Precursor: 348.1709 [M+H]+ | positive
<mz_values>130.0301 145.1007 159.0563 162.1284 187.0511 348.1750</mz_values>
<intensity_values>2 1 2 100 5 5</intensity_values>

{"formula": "C21H21N3O2", "fragments": "187.0511 C10H7N2O2+; 162.1284 C11H16N+", "smiles": "N#Cc1ccc(C(=O)NCC(=O)N2CCCC2Cc2ccccc2)cc1", "instrument": "Bruker timsTOF Pro 2", "collision_energy": "20 eV", "ccs": "183.3"}
